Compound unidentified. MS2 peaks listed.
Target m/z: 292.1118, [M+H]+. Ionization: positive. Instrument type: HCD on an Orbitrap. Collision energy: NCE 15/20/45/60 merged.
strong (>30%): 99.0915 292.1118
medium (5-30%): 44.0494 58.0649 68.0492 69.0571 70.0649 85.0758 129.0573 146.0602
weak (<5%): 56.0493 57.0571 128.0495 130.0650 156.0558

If [M+H]+ is correct, the neutral compound is 292.1118 - 1.0073 = 291.1045 Da.
Of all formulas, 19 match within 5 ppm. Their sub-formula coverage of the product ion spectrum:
C12H11F2N7 +0.4 ppm, 93%
C14H17N3O2S +1.3 ppm, 100%
C9H12F3N7O -3.5 ppm, 96%
C9H18ClN7S +4.2 ppm, 84%
Looks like C14H17N3O2S is the answer: fragments fit, +1.3 ppm, RDBE 8.
Can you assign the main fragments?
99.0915 C5H11N2+, loss of C9H7NO2S
70.0649 C4H8N+, loss of C10H10N2O2S
68.0492 C4H6N+, loss of C10H12N2O2S
58.0649 C3H8N+, loss of C11H10N2O2S
44.0494 C2H6N+, loss of C12H12N2O2S
Substructure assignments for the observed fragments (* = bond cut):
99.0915 *N1CCCNCC1
Class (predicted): Organoheterocyclic compounds / Isoquinolines and derivatives
The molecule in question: Fasudil (C14H17N3O2S), SMILES O=S(=O)(c1cccc2cnccc12)N1CCCNCC1.
